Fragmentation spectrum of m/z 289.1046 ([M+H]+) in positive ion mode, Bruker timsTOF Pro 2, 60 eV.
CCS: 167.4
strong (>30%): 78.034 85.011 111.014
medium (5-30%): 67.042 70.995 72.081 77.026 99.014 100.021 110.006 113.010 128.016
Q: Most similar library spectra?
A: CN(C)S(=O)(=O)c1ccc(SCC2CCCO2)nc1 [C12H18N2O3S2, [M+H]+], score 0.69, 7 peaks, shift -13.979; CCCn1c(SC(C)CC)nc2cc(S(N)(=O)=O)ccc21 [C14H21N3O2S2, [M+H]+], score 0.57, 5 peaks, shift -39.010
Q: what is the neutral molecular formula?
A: C12H20N2O2S2
Q: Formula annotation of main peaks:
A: 111.014 C5H5NS+; 100.021 C4H6NS+; 99.014 C4H5NS+; 78.034 C5H4N+; 72.081 C4H10N+
Q: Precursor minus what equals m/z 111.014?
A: C7H16NO2S
Q: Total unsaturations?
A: 4
Q: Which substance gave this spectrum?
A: N,N-diethyl-6-(propan-2-ylsulfanyl)pyridine-3-sulfonamide
Q: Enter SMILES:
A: CCN(CC)S(=O)(=O)c1ccc(SC(C)C)nc1
